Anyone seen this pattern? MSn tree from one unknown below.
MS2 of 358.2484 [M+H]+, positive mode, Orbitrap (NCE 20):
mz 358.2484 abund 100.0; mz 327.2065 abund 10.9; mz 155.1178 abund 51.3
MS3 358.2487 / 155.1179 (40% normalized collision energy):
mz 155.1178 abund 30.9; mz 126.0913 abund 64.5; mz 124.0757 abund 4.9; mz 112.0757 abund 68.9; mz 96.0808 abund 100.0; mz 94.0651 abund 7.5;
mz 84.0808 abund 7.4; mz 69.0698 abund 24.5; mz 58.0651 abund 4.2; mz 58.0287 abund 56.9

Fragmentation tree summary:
C21H32N3O2+, minus C13H17NO gives C8H15N2O+
formula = C21H31N3O2
smiles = CNC(=O)C1CCN(CC(=O)N2CCC(Cc3ccccc3)CC2)CC1
